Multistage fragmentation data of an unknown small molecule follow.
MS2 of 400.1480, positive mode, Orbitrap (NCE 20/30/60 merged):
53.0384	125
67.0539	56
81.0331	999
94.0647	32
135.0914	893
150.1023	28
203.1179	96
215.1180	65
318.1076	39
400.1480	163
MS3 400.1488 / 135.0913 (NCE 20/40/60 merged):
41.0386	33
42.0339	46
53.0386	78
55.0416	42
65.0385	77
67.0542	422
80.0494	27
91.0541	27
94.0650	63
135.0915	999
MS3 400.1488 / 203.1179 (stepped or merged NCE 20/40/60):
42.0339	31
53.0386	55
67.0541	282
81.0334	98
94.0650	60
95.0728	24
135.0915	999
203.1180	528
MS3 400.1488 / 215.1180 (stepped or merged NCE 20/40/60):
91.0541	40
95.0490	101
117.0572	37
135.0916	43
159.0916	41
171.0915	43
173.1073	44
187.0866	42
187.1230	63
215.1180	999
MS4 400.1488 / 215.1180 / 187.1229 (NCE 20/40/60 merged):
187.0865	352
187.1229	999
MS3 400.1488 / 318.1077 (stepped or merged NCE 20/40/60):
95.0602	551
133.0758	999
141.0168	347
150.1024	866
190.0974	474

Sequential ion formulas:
C21H23FN3O2S+, minus C13H12FNO2S gives C8H11N2+
C21H23FN3O2S+, minus C8H8FNOS gives C13H15N2O+, minus CO gives C12H15N2+
C21H23FN3O2S+, minus C5H6O gives C16H17FN3OS+
1. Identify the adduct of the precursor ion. [M+H]+
2. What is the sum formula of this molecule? C21H22FN3O2S
3. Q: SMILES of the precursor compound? Cn1nc(CN(Cc2ccco2)C(=O)CSc2ccc(F)cc2)c2c1CCC2
